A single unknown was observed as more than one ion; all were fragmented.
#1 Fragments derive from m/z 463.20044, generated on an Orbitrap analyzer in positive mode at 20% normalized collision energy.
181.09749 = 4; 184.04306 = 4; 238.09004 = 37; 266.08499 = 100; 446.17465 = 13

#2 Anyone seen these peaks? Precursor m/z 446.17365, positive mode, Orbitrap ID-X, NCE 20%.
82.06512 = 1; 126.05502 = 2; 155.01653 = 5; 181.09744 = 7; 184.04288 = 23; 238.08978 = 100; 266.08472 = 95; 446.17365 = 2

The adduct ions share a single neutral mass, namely 445.1666 from 463.20044 as [M+NH4]+; 445.1664 from 446.17365 as [M+H]+.
{"formula": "C22H27N3O5S", "fragments": "from the [M+NH4]+ precursor, 446.17465 C22H28N3O5S+; 266.08499 C13H16NO3S+; 238.09004 C12H16NO2S+; 184.04306 C8H10NO2S+; 181.09749 C9H13N2O2+", "smiles": "CCOC(=O)Nc1ccc(NC(=O)C2CCN(S(=O)(=O)c3ccc(C)cc3)CC2)cc1"}
